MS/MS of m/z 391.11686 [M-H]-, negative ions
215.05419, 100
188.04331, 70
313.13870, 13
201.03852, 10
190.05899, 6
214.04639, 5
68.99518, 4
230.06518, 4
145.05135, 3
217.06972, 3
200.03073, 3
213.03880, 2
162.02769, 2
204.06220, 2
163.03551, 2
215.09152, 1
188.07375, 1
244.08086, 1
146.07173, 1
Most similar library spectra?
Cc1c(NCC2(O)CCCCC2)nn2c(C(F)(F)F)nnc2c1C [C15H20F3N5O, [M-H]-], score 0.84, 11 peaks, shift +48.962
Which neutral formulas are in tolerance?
C14H19F3N6O2S (-0.2 ppm), C10H25ClN6O6S (-0.9 ppm), C15H21FN2O9 (+2.6 ppm); 82 CHNOPSFCl formulas within 5 ppm
Which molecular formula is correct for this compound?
C14H19F3N6O2S
Peak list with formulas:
313.13870 C13H16F3N6-; 145.05135 C7H5N4-; 68.99518 CF3-
Output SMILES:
Cc1c(NCC2CCCN2S(C)(=O)=O)nn2c(C(F)(F)F)nnc2c1C
Which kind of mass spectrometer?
Orbitrap ID-X
CE:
NCE 60%
